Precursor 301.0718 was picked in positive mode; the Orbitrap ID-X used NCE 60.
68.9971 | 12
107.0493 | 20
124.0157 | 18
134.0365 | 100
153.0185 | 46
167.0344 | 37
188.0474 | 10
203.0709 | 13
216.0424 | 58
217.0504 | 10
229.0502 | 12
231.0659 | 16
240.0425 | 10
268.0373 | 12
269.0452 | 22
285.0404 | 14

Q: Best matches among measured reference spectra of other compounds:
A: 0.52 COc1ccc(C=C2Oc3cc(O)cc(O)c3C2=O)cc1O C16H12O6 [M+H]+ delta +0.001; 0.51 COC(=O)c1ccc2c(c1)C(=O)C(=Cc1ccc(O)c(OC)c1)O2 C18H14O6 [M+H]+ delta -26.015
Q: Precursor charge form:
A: [M+H]+
Q: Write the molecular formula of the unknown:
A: C16H12O6
Q: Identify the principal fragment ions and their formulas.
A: 285.0404 C15H9O6+, 269.0452 C15H9O5+, 268.0373 C15H8O5+, 153.0185 C7H5O4+, 134.0365 C8H6O2+
Q: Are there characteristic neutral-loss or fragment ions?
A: 153.0185 = flavonoid A-ring RDA ion (1,3A+)
Q: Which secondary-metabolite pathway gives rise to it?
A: Shikimates and Phenylpropanoids > Isoflavonoids > Isoflavones
Q: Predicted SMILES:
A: COc1cc(O)cc2occ(-c3ccc(O)cc3O)c(=O)c12
Q: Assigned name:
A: Barpisoflavone A
